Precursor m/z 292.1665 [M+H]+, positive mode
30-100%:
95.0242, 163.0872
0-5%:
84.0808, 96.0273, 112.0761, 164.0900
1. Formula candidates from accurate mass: C15H21N3O3 (+3.2 ppm), C13H18FN7 (-5.3 ppm), C8H18FN9O2 (+8.5 ppm); 15 CHNOPSFCl formulas within 10 ppm
2. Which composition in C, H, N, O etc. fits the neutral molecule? C15H21N3O3
3. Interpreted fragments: 163.0872 C9H11N2O+; 95.0242 C4H3N2O+
4. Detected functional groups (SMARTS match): carboxylic acid, amide, piperidine, pyrazole
5. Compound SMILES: O=C(O)C1CCCN(C(=O)c2ccn(C3CCCC3)n2)C1
6. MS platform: Bruker timsTOF Pro 2
7. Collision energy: 40 eV
8. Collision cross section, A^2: 168.8
